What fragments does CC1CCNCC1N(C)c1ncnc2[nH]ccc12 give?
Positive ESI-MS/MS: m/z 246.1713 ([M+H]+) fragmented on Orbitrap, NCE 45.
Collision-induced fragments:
#mz height ion
42.0336 5 C2H4N+
56.0492 19 C3H6N+
69.0695 19 C5H9+
70.0647 4 C4H8N+
98.0960 72 C6H12N+
149.0818 100 C7H9N4+
173.0821 3 C9H9N4+
246.1715 16 C13H20N5+
